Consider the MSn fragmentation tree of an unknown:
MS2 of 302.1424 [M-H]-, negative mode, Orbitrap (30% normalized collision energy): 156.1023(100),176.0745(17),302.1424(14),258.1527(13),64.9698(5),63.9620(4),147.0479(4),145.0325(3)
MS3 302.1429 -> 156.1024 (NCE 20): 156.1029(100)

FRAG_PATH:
C14H24NO4S- -(C6H10O2S)-> C8H14NO2-
Determine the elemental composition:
C14H25NO4S
Structure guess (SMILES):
O=C(O)CCC1CCCN(S(=O)(=O)CCC2CCC2)C1
